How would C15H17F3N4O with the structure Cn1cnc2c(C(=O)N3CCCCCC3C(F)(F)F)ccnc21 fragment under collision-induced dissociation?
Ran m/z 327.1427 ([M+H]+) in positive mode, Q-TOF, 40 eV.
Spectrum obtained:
0-5%: 105.045
5-30%: 150.067 178.062
30-100%: 132.056 160.051 [C8H6N3O+]
Ion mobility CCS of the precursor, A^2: 169.1
